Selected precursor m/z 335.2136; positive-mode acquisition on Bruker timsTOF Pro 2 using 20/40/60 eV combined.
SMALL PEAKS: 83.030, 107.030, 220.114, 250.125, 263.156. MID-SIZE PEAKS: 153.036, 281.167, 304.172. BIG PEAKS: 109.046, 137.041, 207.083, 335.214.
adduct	[M+H]+
formula	C19H27FN2O2
smiles	CNCC1CCCN(C(=O)c2ccc(F)c(COCC3CC3)c2)C1
